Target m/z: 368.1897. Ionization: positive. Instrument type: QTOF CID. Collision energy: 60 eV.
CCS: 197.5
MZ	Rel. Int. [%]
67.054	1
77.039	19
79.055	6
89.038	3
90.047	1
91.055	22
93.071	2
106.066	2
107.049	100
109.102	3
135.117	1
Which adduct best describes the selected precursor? [M+H]+. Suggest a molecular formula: C19H29NO4S. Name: 3-cyclohexyl-N-{[4-(2-hydroxyethanesulfonyl)phenyl]methyl}butanamide. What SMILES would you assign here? CC(CC(=O)NCc1ccc(S(=O)(=O)CCO)cc1)C1CCCCC1.
